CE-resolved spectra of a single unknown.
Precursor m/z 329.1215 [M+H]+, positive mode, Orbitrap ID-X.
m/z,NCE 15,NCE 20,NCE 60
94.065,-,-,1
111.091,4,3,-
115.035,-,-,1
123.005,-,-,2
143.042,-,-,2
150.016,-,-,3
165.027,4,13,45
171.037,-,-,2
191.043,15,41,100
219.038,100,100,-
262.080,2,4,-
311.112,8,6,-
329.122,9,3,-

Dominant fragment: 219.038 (C8H6F3N2O2+) at low energy, 191.043 (C7H6F3N2O+) at high energy.
Q: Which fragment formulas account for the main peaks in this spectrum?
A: 219.038 C8H6F3N2O2+, 191.043 C7H6F3N2O+, 165.027 C5H4F3N2O+
Q: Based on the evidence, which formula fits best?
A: C14H15F3N4O2
Q: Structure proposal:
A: CC(C(=O)NCCn1cccc1)n1nc(C(F)(F)F)ccc1=O
